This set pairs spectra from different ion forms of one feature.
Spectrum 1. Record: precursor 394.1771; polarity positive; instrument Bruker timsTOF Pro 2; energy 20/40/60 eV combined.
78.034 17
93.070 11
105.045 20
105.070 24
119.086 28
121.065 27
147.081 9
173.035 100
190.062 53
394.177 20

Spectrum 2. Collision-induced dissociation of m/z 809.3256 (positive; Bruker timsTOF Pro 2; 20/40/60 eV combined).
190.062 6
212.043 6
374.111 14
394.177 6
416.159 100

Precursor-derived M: 393.1698 from 394.1771 as [M+H]+, 393.1682 from 809.3256 as [2M+Na]+.
So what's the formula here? C22H23N3O4
Formula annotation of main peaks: from the [2M+Na]+ precursor, 416.159 C22H23N3NaO4+, 374.111 C19H17N3NaO4+, 212.043 C9H7N3NaO2+, 190.062 C9H8N3O2+
Best-matching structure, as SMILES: Cc1ccc(C(CC(=O)OC(C)C)NC(=O)c2cnc3ccccn3c2=O)cc1
